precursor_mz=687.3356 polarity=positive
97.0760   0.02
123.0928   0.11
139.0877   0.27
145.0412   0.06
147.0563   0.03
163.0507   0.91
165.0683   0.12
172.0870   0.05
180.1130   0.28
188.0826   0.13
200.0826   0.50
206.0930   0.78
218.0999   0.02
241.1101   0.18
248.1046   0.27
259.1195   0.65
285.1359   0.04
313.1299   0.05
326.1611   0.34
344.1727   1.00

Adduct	[2M+H]+
Formula	C17H21N5O3
Smiles	[nH]1nc(C)c(C2COCCN2C(=O)c2ccc(C(=O)NC)nc2)c1C
Name	5-[3-(3,5-dimethyl-1H-pyrazol-4-yl)morpholine-4-carbonyl]-N-methylpyridine-2-carboxamide
Instrument	Bruker timsTOF Pro 2
Collision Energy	60 eV
Ccs	250.6
